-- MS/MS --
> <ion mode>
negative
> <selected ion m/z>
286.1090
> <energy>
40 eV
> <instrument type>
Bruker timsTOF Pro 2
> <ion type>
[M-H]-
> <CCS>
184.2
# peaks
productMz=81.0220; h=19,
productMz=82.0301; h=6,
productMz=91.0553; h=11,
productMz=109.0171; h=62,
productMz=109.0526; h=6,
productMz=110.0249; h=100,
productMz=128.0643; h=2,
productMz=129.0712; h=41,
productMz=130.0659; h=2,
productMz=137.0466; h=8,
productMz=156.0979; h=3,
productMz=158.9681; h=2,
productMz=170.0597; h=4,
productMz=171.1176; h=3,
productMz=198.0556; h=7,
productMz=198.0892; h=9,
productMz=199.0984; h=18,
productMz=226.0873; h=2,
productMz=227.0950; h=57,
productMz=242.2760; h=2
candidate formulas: C10H23Cl2N3O2 (-1.6 ppm), C16H17NO4 (+1.8 ppm), C10H18N5O3P (+5.4 ppm), C10H22ClNO6 (+9.4 ppm); 30 CHNOPSFCl formulas within 10 ppm
formula: C16H17NO4
precursor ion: C16H16NO4-
fragments: 227.0950 C14H13NO2-; 137.0466 C7H7NO2-; 129.0712 C10H9-; 110.0249 C5H4NO2-; 109.0171 C5H3NO2-; 91.0553 C7H7-; 82.0301 C4H4NO-; 81.0220 C4H3NO-
smiles: Cc1cccc(C(C)(C)NC(=O)c2cc(C(=O)O)co2)c1
